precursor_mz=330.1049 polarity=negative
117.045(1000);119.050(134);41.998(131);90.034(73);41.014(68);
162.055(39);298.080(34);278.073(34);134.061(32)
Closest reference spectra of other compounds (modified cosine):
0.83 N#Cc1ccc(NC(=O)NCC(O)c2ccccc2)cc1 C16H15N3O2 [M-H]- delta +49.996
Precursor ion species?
[M-H]-
Formula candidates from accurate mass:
C20H14FN3O (+0.3 ppm), C12H15F6N3O (+0.7 ppm), C10H20F3N5S2 (+2.9 ppm), C17H15F2N3O2 (-3.2 ppm), C9H17ClF3N7O (-4.1 ppm); 31 CHNOPSFCl formulas within 5 ppm
Top-ranked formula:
C17H15F2N3O2
Annotated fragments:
119.050 C8H7O-, 117.045 C7H5N2-, 41.998 CNO-
Substructure-indicative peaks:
41.998 = cyanate
Proposed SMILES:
CC(NC(=O)c1ccc2cncn2c1)c1cccc(OC(F)F)c1
MS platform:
Orbitrap ID-X
CE:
60% (normalized)
